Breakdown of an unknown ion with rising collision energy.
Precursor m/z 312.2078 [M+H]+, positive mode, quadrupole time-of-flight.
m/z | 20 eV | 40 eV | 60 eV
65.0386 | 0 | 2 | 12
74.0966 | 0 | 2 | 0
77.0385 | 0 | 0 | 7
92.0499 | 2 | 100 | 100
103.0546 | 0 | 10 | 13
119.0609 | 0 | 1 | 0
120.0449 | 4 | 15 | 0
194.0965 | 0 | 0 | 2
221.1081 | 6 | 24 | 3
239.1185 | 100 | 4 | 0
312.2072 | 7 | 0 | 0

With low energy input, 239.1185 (C15H15N2O+) is the prominent product ion; with high energy input, 92.0499 (C6H6N+) is.
1. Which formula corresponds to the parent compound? C19H25N3O
2. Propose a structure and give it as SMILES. c1ccc(C)nc1C(=O)NCC(c1ccccc1)N(CC)CC
